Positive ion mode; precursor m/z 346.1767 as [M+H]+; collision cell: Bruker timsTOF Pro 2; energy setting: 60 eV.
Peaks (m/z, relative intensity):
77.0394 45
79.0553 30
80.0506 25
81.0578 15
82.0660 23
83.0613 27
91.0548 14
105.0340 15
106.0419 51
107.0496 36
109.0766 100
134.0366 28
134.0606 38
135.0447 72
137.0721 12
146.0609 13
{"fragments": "135.0447 C8H7O2+; 134.0606 C8H8NO+; 109.0766 C6H9N2+; 107.0496 C7H7O+; 105.0340 C7H5O+; 83.0613 C4H7N2+; 79.0553 C6H7+; 77.0394 C6H5+", "formula": "C18H23N3O4", "rdbe": "9", "smiles": "CCNC(=O)c1cccc(C)c1OCc1nnc(C2CCCOC2)o1", "name": "N-ethyl-3-methyl-2-{[5-(oxan-3-yl)-1,3,4-oxadiazol-2-yl]methoxy}benzamide"}
